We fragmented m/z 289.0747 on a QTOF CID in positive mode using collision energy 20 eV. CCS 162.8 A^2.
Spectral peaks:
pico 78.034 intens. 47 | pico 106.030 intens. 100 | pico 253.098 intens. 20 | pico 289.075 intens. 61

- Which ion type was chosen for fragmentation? [M+H]+
- Composition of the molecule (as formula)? C15H13ClN2O2
- Note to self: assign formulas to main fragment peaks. 253.098 C15H13N2O2+, 106.030 C6H4NO+, 78.034 C5H4N+
- Write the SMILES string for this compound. CC1CN(C(=O)c2ccccn2)c2cc(Cl)ccc2O1
